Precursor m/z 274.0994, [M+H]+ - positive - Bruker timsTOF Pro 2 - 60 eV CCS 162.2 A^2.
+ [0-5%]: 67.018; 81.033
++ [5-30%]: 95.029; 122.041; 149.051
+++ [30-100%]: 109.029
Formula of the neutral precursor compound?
C14H12FN3O2
In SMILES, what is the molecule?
Cc1occc1C(=O)NCc1nc2cc(F)ccc2[nH]1
